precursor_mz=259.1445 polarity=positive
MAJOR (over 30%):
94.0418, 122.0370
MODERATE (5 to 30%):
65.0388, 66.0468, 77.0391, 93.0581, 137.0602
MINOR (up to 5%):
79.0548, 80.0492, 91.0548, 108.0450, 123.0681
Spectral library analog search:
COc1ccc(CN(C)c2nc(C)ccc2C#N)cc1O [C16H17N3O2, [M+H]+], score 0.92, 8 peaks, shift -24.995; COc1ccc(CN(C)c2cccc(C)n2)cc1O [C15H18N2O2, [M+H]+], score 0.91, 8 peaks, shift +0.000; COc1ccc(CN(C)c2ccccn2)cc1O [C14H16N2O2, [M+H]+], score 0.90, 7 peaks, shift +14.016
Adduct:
[M+H]+
Formulas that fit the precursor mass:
C15H18N2O2 (+1.5 ppm), C12H19FN2O3 (-2.9 ppm), C10H19ClN6 (+4.8 ppm), C10H18F4N2O (+6.6 ppm), C9H20F2N2O4 (-7.3 ppm); 13 CHNOPSFCl formulas within 10 ppm
Which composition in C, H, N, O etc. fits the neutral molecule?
C15H18N2O2
Molecular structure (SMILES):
COc1ccc(CN(C)Cc2cccnc2)cc1O
Instrument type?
Bruker timsTOF Pro 2
Which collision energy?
60 eV
Collision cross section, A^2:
161.0
